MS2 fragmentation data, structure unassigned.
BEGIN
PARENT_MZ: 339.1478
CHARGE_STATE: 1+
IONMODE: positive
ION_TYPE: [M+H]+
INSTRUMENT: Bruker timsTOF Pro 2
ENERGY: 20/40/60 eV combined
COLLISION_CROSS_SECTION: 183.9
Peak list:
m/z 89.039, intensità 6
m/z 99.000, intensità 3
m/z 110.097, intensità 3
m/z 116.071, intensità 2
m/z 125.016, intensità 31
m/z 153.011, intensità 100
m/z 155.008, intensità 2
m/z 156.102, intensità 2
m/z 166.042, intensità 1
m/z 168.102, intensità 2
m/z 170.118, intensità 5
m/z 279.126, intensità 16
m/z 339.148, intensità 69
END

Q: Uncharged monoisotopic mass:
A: 338.1397
Q: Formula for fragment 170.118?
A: C9H16NO2+
Q: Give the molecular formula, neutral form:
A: C17H23ClN2O3
Q: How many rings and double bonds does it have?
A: 7
Q: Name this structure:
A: methyl 2-(3-{[(2-chloro-4-methylphenyl)formamido]methyl}piperidin-1-yl)acetate
Q: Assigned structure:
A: COC(=O)CN1CCCC(CNC(=O)c2ccc(C)cc2Cl)C1
